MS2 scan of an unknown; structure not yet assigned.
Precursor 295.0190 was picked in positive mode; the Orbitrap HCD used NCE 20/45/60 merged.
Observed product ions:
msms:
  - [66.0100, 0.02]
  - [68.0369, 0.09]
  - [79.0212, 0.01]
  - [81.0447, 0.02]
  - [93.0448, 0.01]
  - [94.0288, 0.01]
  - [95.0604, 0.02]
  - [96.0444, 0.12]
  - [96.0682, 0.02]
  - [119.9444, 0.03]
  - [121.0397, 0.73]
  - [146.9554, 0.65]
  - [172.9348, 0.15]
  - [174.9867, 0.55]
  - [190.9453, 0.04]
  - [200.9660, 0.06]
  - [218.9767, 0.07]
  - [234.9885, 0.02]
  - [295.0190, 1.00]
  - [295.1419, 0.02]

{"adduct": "[M+H]+", "formula": "C11H11BrN4O", "smiles": "CCn1cc(Br)c(C(=O)Nc2cccnc2)n1"}
